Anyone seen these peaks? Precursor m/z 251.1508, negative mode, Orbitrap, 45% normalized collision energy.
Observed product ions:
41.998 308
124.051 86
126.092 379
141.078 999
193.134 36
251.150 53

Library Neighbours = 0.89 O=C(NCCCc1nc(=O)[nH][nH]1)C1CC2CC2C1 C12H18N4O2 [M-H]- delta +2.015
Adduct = [M-H]-
Neutral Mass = 252.1586
Formula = C12H20N4O2
Diagnostic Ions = 41.998 = cyanate
Smiles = O=C(NCCCc1n[nH]c(=O)[nH]1)C1CCCCC1
